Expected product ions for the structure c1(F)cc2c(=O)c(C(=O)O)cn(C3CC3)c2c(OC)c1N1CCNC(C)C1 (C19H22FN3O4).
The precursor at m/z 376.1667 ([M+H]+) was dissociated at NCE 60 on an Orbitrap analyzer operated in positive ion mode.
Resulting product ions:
Large (> 30 %): [192.0448,219.0559 [C11H8FN2O2+],220.0639 [C11H9FN2O2+],245.0712,261.0661,261.1022]
Medium (5–30 %): [44.0492 [C2H6N+],179.0370,202.0652,203.0610,204.0447,205.0400,217.0765,230.0606,231.0557,231.0921,232.0760,233.0714,245.1068,259.0867]
